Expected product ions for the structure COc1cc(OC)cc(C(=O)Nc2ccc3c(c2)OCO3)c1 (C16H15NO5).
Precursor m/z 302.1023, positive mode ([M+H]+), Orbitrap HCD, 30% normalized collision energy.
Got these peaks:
124.0519;0.045 "C7H8O2+",
136.0394;0.034 "C7H6NO2+",
139.0754;0.170 "C8H11O2+",
155.0703;0.056,
164.0344;0.023 "C8H6NO3+",
165.0548;1.000 "C9H9O3+",
302.1025;0.298 "C16H16NO5+"
